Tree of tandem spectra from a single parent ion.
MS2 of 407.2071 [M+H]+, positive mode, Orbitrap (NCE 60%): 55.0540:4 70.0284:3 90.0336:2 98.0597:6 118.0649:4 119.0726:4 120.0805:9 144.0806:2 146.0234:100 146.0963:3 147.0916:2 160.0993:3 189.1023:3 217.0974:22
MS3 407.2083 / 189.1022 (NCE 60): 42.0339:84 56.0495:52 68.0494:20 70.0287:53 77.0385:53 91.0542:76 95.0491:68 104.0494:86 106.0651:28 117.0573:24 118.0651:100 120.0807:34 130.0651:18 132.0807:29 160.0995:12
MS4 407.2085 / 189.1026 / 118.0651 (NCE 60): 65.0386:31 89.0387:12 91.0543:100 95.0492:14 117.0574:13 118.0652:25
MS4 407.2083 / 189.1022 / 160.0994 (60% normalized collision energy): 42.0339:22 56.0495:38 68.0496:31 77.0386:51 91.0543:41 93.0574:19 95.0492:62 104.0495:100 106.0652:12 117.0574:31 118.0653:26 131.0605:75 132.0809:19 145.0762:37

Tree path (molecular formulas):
C23H27N4O3+, minus C12H14N2O2 gives C11H13N2O+, minus C3H5NO gives C8H8N+
C23H27N4O3+, minus C12H14N2O2 gives C11H13N2O+, minus CHO gives C10H12N2+
{"formula": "C23H26N4O3", "smiles": "O=C(Nc1ccc(C(=O)N2CCCC2)cc1)C(=O)N1CCN(c2ccccc2)CC1"}
